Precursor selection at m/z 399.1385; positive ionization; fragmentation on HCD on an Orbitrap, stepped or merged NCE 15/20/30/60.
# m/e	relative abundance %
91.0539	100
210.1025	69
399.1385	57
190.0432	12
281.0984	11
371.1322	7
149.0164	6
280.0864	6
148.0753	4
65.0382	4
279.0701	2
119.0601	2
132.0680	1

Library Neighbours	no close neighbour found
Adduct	[M+H]+
Formula	C22H18N6S
Fragments	281.0984 C16H15N3S+; 190.0432 C9H8N3S+; 91.0539 C7H7+
Rdbe	17
Smiles	c1ccc(CSc2nnc(Cn3nnc4ccccc43)n2-c2ccccc2)cc1
